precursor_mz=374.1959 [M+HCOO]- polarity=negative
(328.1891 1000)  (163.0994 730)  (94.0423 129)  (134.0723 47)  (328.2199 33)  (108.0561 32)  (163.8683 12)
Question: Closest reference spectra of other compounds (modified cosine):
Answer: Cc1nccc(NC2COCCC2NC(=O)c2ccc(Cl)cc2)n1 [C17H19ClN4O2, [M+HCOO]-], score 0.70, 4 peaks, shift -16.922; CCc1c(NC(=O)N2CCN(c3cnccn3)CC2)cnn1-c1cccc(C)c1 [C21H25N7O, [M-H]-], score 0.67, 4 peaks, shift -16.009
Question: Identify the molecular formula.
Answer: C16H23N7O
Question: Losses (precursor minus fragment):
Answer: CH2O2 (formic acid from the adduct) to 328.1891
Question: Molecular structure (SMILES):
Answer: CC(C)(C)n1cc(NC(=O)N2CCN(c3ncccn3)CC2)cn1
Question: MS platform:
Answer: Bruker timsTOF Pro 2
Question: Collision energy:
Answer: stepped 20/40/60 eV
Question: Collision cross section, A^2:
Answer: 202.3
